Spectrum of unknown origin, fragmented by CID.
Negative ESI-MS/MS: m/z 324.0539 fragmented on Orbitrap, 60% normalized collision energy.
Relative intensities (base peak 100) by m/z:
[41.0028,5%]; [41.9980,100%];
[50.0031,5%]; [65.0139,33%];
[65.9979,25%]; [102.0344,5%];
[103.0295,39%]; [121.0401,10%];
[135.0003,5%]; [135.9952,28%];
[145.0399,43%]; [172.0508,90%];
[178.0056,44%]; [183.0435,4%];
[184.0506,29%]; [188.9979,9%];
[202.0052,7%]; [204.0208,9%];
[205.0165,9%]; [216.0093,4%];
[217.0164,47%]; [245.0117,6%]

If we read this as [M-H]-, the neutral should be 324.0539 + 1.0073 = 325.0612 Da.
Accurate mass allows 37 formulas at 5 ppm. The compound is C17H12ClN3O2 (-1.9 ppm, 13 rings plus double bonds).
Formulas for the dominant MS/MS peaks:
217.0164 C11H6ClN2O-, loss of C6H5NO
184.0506 C10H6N3O-, loss of C7H5ClO
121.0401 C6H5N2O-, loss of C11H6ClNO
103.0295 C6H3N2-, loss of C11H8ClNO2
41.9980 CNO-, loss of C16H11ClN2O; cyanate
Bond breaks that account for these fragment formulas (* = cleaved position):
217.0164 *NN=Cc1ccc(-c2ccc(Cl)cc2)o1
121.0401 *NC(=O)c1cccnc1
Annotated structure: N'-{(E)-[5-(4-chlorophenyl)furan-2-yl]methylidene}pyridine-3-carbohydrazide (C17H12ClN3O2), O=C(NN=Cc1ccc(-c2ccc(Cl)cc2)o1)c1cccnc1
